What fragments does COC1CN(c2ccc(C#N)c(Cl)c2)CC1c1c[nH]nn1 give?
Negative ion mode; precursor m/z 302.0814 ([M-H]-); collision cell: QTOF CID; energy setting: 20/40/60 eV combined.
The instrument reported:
+++ 30-100%: m/z 270.055 [C13H9ClN5-]	302.082 [C14H13ClN5O-]
++ 5-30%: m/z 151.007 [C7H4ClN2-]	215.039 [C12H8ClN2-]
+ 0-5%: m/z 115.030 [C7H3N2-]	175.007 [C9H4ClN2-]	201.023 [C11H6ClN2-]	242.049
CCS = 174.8
